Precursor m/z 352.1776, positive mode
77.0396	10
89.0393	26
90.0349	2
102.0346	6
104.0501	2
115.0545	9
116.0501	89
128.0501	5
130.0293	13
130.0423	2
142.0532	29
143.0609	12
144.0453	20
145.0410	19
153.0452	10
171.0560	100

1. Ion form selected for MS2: [M+H]+
2. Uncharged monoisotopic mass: 351.1695
3. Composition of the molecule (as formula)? C19H21N5O2
4. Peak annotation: 171.0560 C10H7N2O+; 145.0410 C8H5N2O+; 142.0532 C9H6N2+
5. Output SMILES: Cc1nnc(C2CCCN(C(=O)c3ccnn3-c3ccccc3)C2C)o1
6. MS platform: Bruker timsTOF Pro 2
7. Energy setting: 60 eV
8. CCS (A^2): 179.5
